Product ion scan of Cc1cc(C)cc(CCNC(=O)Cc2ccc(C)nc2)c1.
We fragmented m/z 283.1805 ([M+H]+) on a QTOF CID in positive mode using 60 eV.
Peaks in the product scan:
above 30% of base peak: 106.066 [C7H8N+] 107.074 [C7H9N+] 134.061 [C8H8NO+]. 5-30%: 77.039 [C6H5+] 79.055 91.055 [C7H7+] 92.050 [C6H6N+] 105.070 [C8H9+] 115.055 [C9H7+] 117.071 [C9H9+] 121.077 [C7H9N2+]. below 5%: 65.039 78.034 [C5H4N+] 80.050 [C5H6N+] 91.042 [C6H5N+] 103.055 [C8H7+] 118.077 [C9H10+] 131.086 [C10H11+] 133.102 [C10H13+].
